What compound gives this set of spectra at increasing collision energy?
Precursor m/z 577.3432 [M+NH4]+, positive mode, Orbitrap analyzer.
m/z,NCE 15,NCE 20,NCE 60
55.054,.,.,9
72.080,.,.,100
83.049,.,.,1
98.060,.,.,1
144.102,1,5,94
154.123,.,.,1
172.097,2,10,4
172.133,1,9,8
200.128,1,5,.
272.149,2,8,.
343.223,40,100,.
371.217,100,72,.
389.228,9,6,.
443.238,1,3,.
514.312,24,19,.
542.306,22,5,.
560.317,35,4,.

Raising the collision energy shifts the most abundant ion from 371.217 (C18H31N2O6+) to 72.080 (C4H10N+).
- Note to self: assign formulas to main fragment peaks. 560.317 C26H46N3O10+; 542.306 C26H44N3O9+; 514.312 C25H44N3O8+; 371.217 C18H31N2O6+; 343.223 C17H31N2O5+; 172.097 C8H14NO3+; 144.102 C7H14NO2+; 72.080 C4H10N+
- Which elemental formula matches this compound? C26H45N3O10
- Canonical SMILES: CC(O)C(=O)NC(C(=O)OC(C(=O)NC(C(=O)OC(C)C(=O)NC(C(=O)O)C(C)C)C(C)C)C(C)C)C(C)C
